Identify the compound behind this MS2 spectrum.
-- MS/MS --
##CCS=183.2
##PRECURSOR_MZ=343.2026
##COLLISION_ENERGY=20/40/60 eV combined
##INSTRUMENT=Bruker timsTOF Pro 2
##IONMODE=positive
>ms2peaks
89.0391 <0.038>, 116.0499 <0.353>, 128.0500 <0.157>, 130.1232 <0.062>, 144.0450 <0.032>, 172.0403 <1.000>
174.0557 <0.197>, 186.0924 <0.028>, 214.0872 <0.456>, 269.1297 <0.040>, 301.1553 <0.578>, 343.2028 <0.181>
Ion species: [M+H]+
Anyone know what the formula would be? C20H26N2O3
Output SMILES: CCCOc1nc2ccccc2cc1C(=O)N1CCCC(COC)C1
